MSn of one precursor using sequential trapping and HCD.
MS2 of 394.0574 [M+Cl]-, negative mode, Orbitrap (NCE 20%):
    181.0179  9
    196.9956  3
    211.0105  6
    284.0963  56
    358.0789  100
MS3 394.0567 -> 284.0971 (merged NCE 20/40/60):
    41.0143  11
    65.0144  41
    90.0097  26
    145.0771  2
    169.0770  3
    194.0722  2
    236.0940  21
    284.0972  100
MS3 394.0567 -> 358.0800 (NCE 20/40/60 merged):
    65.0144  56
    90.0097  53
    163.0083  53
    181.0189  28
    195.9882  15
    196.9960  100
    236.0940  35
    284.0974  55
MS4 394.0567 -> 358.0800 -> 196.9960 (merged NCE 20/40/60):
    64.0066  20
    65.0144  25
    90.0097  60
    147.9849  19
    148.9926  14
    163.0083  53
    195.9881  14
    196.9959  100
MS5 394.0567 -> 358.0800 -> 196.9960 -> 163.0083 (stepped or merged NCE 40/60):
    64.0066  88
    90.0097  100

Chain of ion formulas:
C16H17ClN5OS2- -(C2H3ClOS)-> C14H14N5S-
C16H17ClN5OS2- -(ClH)-> C16H16N5OS2- -(C10H11NO)-> C6H5N4S2- -(H2S)-> C6H3N4S-
Q: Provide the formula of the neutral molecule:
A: C16H17N5OS2
Q: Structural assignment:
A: CSc1nc(N)nc(SCC(=O)Nc2c(C)cccc2C)c1C#N
